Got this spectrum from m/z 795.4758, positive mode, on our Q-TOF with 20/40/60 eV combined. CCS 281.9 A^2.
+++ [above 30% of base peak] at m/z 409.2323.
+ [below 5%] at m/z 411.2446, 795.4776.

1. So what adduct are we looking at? [2M+Na]+
2. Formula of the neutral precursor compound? C20H30N6O2
3. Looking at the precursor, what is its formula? C40H60N12NaO4+
4. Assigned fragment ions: 409.2323 C20H30N6NaO2+
